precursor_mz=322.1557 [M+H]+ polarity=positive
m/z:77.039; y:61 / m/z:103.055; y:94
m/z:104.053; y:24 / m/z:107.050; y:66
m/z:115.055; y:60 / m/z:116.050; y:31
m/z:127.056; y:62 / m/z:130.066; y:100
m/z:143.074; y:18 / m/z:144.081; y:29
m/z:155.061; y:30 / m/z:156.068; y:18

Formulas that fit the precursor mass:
C19H19N3O2 (+2.2 ppm), C14H19F4N3O (+6.2 ppm), C12H16FN9O (+7.0 ppm), C12H24N3O5P (+9.5 ppm), C16H20F5N (-9.9 ppm); 34 CHNOPSFCl formulas within 10 ppm
Q: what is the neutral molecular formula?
C19H19N3O2
Major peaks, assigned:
156.068 C10H8N2+; 155.061 C10H7N2+; 130.066 C9H8N+; 116.050 C8H6N+; 107.050 C7H7O+; 103.055 C8H7+; 77.039 C6H5+
Canonical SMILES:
Cn1cc(CNC(=O)Cc2cccc(O)c2)c(-c2ccccc2)n1
Which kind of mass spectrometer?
Bruker timsTOF Pro 2
Energy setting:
60 eV
CCS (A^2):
175.2
